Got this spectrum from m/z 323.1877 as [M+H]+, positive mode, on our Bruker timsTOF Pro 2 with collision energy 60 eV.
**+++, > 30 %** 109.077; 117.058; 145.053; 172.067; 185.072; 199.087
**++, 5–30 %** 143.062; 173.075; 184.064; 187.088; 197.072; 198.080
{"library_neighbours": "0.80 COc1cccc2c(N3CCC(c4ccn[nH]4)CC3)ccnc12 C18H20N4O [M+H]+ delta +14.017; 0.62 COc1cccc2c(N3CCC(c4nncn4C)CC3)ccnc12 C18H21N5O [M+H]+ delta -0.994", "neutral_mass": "322.1794", "candidate_formulas": "C11H24ClFN8 (+2.4 ppm), C19H22N4O (+3.3 ppm), C19H30S2 (+4.8 ppm), C16H28F2O2S (+8.1 ppm); 23 CHNOPSFCl formulas within 10 ppm", "formula": "C19H22N4O", "precursor_ion": "C19H23N4O+", "groups": "methoxy, benzene ring, pyridine, piperidine, pyrazole", "smiles": "COc1cccc2c(N3CCC(c4ccnn4C)CC3)ccnc12"}
